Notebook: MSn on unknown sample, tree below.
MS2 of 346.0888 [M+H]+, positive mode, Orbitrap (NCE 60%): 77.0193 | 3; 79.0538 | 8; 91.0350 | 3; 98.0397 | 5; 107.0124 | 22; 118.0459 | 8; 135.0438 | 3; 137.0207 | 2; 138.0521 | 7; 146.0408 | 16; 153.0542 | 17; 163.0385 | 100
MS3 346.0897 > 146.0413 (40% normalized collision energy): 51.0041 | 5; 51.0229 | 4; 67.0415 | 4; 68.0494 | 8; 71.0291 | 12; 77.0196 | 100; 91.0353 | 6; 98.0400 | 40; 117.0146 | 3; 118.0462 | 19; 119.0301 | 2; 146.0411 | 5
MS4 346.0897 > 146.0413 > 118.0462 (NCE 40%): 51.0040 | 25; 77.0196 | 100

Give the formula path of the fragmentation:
C15H15F3NO5+ -(C9H9FO4)-> C6H6F2NO+ -(CO)-> C5H6F2N+
- What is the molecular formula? C15H14F3NO5
- Proposed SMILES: O=C(c1ccc2c(c1)OCCO2)N1CCC(C(=O)O)(C(F)(F)F)C1
